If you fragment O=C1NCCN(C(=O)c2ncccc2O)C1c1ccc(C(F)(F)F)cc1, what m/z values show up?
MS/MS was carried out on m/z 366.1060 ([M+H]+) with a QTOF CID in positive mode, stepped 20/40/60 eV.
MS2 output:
peak_mz: 94.029; intensity: 35
peak_mz: 121.040; intensity: 35
peak_mz: 122.025; intensity: 20
peak_mz: 159.042; intensity: 9; ann: C8H6F3+
peak_mz: 162.067; intensity: 10
peak_mz: 164.083; intensity: 38
peak_mz: 165.067; intensity: 95
peak_mz: 174.054; intensity: 11; ann: C8H7F3N+
peak_mz: 200.069; intensity: 10; ann: C10H9F3N+
peak_mz: 217.096; intensity: 10; ann: C10H12F3N2+
peak_mz: 245.090; intensity: 28; ann: C11H12F3N2O+
peak_mz: 338.112; intensity: 63; ann: C16H15F3N3O2+
peak_mz: 366.106; intensity: 100; ann: C17H15F3N3O3+
Ion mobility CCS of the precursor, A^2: 179.0
